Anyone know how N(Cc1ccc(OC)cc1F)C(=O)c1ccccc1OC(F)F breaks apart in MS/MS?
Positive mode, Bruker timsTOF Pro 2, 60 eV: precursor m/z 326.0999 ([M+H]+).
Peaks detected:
139.056 100 C8H8FO+
96.037 25 C6H5F+
109.045 24 C7H6F+
95.029 19 C6H4F+
91.054 14 C7H7+
123.024 10 C7H4FO+
75.022 3 C6H3+
124.032 2 C7H5FO+
125.040 2 C7H6FO+
